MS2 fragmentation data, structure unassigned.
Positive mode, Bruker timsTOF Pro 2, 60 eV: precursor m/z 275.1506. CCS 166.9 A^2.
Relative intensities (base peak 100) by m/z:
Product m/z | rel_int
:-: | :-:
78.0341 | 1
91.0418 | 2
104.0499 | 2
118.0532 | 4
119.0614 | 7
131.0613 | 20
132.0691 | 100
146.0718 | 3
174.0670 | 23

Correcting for [M+H]+, the parent compound comes out at 275.1506 - 1.0073 = 274.1433 Da.
For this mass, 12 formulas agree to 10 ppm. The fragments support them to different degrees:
C6H20ClFN8O +0.2 ppm, 14%
C14H18N4O2 +1.3 ppm, 100%
C11H19FN4O3 -2.9 ppm, 2%
C9H19ClN8 +4.4 ppm, 2%
C12H23N2O3P -4.8 ppm, 2%
Assigned: C14H18N4O2; ppm error +1.3; rings + double bonds 8.
Interpretation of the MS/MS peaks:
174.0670 C9H8N3O+, loss of C5H11NO
146.0718 C8H8N3+, loss of C6H11NO2
132.0691 C8H8N2+, loss of C6H11N2O2
131.0613 C8H7N2+, loss of C6H12N2O2
119.0614 C7H7N2+, loss of C7H12N2O2
118.0532 C7H6N2+, loss of C7H13N2O2
Everything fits O=C(NCc1ccn2ccnc2c1)NC1CCCOC1, a C14H18N4O2 molecule.
